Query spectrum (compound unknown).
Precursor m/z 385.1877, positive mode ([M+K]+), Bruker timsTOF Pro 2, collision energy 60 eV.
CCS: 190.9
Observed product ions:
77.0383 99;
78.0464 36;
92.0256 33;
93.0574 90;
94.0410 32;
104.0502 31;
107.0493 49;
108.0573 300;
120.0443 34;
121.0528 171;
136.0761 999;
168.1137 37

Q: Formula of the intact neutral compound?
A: C20H30N2O3
Q: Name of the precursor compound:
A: (3S)-1-[1-(adamantane-1-carbonyl)pyrrolidine-2-carbonyl]pyrrolidin-3-ol
Q: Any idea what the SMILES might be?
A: C1C2CC3CC(C2)CC1(C(=O)N1CCCC1C(=O)N1CCC(O)C1)C3
